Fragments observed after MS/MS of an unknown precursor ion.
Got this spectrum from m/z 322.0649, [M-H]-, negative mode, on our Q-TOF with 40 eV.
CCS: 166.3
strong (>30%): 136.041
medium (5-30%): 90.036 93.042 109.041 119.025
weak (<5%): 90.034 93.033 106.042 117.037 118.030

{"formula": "C14H11F2N3O4", "smiles": "O=C(Cc1ccccc1[N+](=O)[O-])Nc1ncccc1OC(F)F"}
